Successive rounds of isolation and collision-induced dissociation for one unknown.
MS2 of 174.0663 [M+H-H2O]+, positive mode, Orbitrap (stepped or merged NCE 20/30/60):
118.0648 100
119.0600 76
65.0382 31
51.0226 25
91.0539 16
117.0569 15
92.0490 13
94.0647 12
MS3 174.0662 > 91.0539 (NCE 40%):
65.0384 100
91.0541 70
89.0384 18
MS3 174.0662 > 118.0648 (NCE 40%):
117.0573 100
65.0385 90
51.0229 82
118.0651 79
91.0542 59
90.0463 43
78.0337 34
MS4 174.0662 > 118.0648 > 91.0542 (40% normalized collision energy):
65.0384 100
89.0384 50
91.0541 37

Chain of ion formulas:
C9H8N3O+ -(CN2O)-> C8H8N+ -(CHN)-> C7H7+
1. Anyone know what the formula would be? C9H9N3O2
2. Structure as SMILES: Cn1ccc(-c2cc(C(=O)O)[nH]n2)c1
